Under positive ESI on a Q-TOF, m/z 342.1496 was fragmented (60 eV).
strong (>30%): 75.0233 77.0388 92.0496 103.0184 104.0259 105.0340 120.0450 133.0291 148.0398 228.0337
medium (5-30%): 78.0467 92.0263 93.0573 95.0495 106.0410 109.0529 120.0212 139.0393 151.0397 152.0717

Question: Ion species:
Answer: [M+H]+
Question: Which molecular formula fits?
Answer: C15H23N3O4S
Question: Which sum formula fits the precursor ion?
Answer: C15H24N3O4S+
Question: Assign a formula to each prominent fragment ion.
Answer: 148.0398 C8H6NO2+, 120.0450 C7H6NO+, 105.0340 C7H5O+, 92.0496 C6H6N+, 77.0388 C6H5+
Question: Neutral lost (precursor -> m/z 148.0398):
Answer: C7H18N2O2S
Question: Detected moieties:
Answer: amide, methoxy, tertiary amine, sulfonamide, benzene ring, piperazine
Question: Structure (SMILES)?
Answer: CC1CN(C)CCN1C(=O)c1ccc(OC)c(S(=O)(=O)NC)c1
